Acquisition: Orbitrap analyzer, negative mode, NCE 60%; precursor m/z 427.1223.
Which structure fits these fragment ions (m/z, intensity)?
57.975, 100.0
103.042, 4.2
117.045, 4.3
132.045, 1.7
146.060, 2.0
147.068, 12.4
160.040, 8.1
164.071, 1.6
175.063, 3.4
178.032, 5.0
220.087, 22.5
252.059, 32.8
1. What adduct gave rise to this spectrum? [M-H]-
2. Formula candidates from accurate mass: C20H26Cl2F4O (-0.3 ppm), C26H21ClN2O2 (+1.0 ppm), C16H30ClN2O5PS (-1.4 ppm), C18H31Cl2FN2S2 (+1.4 ppm), C24H20N4O2S (-2.6 ppm); 123 CHNOPSFCl formulas within 5 ppm
3. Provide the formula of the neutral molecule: C24H20N4O2S
4. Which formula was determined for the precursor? C24H19N4O2S-
5. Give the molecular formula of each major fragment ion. 252.059 C14H10N3S-, 220.087 C14H10N3-, 160.040 C9H6NO2-
6. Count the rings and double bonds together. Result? 17
7. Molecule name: N-(4-{[(4,5-diphenyl-4H-1,2,4-triazol-3-yl)sulfanyl]acetyl}phenyl)acetamide
8. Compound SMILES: O=C(C)Nc1ccc(C(=O)CSc2nnc(-c3ccccc3)n2-c2ccccc2)cc1
